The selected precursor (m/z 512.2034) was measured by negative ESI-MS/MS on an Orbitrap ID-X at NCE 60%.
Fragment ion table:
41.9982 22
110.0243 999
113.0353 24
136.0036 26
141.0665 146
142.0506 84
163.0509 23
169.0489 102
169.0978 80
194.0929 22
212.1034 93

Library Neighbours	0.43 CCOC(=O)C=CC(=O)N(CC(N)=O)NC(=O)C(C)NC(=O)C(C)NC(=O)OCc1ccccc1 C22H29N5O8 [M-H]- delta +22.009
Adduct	[M+HCOO]-
Formula	C22H30FN3O7
Class	Hybrid peptides
Smiles	N(C(=O)OCc1ccccc1)C(C(=O)NC(C)C(=O)NC(CC(=O)OC)C(=O)CF)C(C)C
